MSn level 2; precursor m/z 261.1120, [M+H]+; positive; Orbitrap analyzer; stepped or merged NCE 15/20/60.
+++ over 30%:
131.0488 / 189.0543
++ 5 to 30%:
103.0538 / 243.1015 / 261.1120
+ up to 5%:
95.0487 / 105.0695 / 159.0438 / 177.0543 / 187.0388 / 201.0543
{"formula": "C15H16O4", "fragments": "243.1015 C15H15O3+; 189.0543 C11H9O3+; 131.0488 C9H7O+; 103.0538 C8H7+", "neutral_losses": "H2O (water) to 243.1015", "class": "Phenylpropanoids and polyketides / Coumarins and derivatives", "name": "Meranzin", "smiles": "COc1ccc2ccc(=O)oc2c1CC1OC1(C)C"}
